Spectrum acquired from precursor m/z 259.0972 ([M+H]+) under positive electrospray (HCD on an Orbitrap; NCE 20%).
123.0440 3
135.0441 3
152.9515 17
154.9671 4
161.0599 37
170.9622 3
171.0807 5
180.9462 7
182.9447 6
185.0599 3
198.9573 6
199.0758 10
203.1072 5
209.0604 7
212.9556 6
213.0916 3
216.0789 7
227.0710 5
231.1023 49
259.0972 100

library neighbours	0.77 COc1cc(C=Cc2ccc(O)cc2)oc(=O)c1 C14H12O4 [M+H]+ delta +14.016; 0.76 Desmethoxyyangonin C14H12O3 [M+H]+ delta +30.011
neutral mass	258.0892
candidate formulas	C9H20Cl2N2O2 (-1.0 ppm), C7H16ClFN4O3 (+1.7 ppm), C16H10N4 (-2.4 ppm), C15H14O4 (+2.8 ppm); 11 CHNOPSFCl formulas within 5 ppm
formula	C15H14O4
fragments	231.1023 C14H15O3+; 227.0710 C14H11O3+; 216.0789 C13H12O3+; 209.0604 C14H9O2+; 199.0758 C13H11O2+; 185.0599 C12H9O2+; 171.0807 C12H11O+; 123.0440 C7H7O2+
rdbe	9
class	Kavalactones
np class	Shikimates and Phenylpropanoids > Styrylpyrones > Kavalactones and derivatives
smiles	COc1ccc(C=Cc2cc(OC)cc(=O)o2)cc1
name	Yangonin
main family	Piperaceae
